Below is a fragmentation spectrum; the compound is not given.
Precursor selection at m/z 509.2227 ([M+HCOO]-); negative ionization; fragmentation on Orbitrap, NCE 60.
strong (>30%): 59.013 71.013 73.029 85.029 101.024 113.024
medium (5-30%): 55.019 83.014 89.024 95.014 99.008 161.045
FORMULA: C21H36O11
SMILES: CC1(C)C2CC(OC3OC(COC4OCC(O)(CO)C4O)C(O)C(O)C3O)C1(C)CC2O
